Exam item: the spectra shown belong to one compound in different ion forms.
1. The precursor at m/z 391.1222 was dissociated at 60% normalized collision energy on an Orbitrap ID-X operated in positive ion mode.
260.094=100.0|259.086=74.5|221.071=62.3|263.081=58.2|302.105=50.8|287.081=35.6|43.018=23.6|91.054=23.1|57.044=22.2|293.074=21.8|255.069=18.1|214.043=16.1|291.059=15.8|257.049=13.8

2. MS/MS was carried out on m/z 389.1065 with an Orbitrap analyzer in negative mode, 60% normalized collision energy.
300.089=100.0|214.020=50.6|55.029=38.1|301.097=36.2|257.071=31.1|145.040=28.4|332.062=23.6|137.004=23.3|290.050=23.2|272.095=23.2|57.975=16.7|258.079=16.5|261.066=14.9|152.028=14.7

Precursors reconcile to 390.1149 from 391.1222 as [M+H]+; 390.1138 from 389.1065 as [M-H]-.
formula: C21H18N4O2S
fragments: from the [M-H]- precursor, 261.066 C16H9N2O2-, 145.040 C8H5N2O-
smiles: c1(C)nc(NC)sc1-c1nc2ccccc2c(=O)n1-c1ccc(C(C)=O)cc1
